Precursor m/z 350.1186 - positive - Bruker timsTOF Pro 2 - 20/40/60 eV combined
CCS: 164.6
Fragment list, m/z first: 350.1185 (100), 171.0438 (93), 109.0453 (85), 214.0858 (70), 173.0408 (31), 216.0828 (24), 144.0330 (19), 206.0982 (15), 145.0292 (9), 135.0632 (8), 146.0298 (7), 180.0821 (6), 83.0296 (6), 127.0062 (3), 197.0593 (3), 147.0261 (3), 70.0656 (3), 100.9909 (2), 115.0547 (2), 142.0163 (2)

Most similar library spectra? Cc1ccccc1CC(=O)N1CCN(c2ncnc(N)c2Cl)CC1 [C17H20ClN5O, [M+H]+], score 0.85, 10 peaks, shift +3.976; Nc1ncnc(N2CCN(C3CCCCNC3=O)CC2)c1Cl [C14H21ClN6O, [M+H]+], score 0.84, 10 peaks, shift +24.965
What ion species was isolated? [M+H]+
Determine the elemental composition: C16H17ClFN5O
Unsaturation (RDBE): 10
Connectivity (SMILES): Nc1ncnc(N2CCN(C(=O)Cc3ccccc3F)CC2)c1Cl
